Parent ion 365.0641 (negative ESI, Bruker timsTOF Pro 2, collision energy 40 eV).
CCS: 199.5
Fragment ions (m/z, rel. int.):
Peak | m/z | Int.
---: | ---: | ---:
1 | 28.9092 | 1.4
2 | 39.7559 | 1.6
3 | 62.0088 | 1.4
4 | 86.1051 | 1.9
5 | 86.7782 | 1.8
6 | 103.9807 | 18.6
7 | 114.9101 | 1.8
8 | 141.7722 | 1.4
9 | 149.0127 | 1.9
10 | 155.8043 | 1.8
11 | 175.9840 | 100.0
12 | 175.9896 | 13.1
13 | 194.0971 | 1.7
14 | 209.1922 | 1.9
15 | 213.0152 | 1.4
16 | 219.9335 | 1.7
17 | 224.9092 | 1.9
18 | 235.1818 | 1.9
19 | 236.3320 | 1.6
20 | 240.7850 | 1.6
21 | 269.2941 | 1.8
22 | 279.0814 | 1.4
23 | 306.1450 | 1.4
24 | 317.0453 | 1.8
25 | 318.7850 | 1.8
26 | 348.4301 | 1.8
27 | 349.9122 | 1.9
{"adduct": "[M-H]-", "formula": "C16H18N2O4S2", "smiles": "Cc1cc(S(N)(=O)=O)sc1C(=O)Nc1ccc(OCC2CC2)cc1"}
